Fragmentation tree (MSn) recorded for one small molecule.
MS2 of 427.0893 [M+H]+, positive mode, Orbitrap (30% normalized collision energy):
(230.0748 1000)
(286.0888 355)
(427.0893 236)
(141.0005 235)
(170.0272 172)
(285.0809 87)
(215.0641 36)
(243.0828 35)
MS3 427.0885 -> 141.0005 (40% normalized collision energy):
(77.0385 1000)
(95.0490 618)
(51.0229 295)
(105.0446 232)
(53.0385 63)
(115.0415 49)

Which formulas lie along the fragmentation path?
C20H19N4O3S2+ -(C14H14N4OS)-> C6H5O2S+
formula	C20H18N4O3S2
smiles	CCc1nc(-c2cccc(-c3noc(CNS(=O)(=O)c4ccccc4)n3)c2)cs1
name	N-({3-[3-(2-ETHYL-1,3-THIAZOL-4-YL)PHENYL]-1,2,4-OXADIAZOL-5-YL}METHYL)BENZENESULFONAMIDE
